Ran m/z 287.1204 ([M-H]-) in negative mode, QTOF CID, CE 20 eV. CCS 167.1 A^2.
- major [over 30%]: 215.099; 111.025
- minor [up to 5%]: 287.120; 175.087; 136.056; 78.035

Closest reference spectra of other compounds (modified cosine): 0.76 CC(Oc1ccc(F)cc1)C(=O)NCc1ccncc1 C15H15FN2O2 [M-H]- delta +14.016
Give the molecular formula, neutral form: C16H17FN2O2
How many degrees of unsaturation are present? 9
Structure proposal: c1cnccc1C(C)NC(=O)C(C)Oc1cccc(F)c1
Any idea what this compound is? 2-(3-fluorophenoxy)-N-[1-(pyridin-4-yl)ethyl]propanamide
